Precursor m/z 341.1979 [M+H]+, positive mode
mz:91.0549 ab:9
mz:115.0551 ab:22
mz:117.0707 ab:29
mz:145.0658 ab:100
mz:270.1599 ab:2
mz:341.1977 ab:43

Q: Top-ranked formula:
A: C19H24N4O2
Q: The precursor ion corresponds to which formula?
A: C19H25N4O2+
Q: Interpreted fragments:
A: 145.0658 C10H9O+; 117.0707 C9H9+; 115.0551 C9H7+; 91.0549 C7H7+
Q: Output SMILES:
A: CC(C)c1n[nH]c(C2CN(C(=O)c3ccc4c(c3)CCC4)CCO2)n1
Q: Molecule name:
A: 4-(2,3-dihydro-1H-indene-5-carbonyl)-2-[3-(propan-2-yl)-1H-1,2,4-triazol-5-yl]morpholine
Q: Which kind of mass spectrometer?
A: Bruker timsTOF Pro 2
Q: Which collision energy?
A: 20/40/60 eV combined
Q: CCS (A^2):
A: 185.9
